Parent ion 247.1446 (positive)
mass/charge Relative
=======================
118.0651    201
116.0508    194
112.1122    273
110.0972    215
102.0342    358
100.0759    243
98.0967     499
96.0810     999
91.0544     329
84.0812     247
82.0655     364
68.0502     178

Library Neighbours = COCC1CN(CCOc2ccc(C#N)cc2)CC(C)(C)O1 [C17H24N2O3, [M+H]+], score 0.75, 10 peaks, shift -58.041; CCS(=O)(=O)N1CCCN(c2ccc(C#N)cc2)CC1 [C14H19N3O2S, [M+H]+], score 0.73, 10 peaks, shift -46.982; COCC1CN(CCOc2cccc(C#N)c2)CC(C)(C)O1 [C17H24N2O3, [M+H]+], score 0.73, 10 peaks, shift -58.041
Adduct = [M+H]+
Formula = C14H18N2O2
Fragments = 98.0967 C6H12N+; 96.0810 C6H10N+; 82.0655 C5H8N+
Smiles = CC1OCCC1NCCOc1ccc(C#N)cc1
Instrument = Bruker timsTOF Pro 2
Collision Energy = 40 eV
Ccs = 166.1
